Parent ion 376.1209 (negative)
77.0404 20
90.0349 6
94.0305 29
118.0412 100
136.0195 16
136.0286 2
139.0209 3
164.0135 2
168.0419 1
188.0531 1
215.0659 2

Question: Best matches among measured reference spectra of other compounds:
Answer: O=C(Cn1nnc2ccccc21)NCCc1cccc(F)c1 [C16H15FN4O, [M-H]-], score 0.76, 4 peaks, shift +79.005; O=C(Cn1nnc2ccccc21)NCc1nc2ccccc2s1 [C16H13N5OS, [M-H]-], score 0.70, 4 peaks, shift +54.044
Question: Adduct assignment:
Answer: [M-H]-
Question: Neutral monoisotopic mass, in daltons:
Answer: 377.1288
Question: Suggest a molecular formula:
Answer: C20H16FN5O2
Question: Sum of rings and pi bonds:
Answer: 15
Question: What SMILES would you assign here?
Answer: O=C(Cn1nnc2ccccc21)NCc1ccc(Oc2cccnc2)c(F)c1
Question: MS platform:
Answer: Bruker timsTOF Pro 2
Question: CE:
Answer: 60 eV
Question: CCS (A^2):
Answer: 194.7
